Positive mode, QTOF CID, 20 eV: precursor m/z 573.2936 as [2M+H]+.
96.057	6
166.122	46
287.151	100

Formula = C15H18N4O2
Fragments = 287.151 C15H19N4O2+; 166.122 C10H16NO+; 96.057 C4H6N3+
Smiles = O=C(Nc1ccnnc1)NC(CCCO)c1ccccc1
